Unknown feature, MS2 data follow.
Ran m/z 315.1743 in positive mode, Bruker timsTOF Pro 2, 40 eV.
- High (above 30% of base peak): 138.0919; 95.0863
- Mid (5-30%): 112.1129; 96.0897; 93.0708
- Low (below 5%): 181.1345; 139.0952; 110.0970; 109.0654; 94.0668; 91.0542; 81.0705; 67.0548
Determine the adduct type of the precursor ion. [M+H]+. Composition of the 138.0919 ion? C8H12NO+. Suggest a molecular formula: C15H26N2O3S. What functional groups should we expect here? urea, pyrrolidine. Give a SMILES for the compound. O=C(NCCS(=O)(=O)CC1CCC1)N1CC2CCCC2C1.
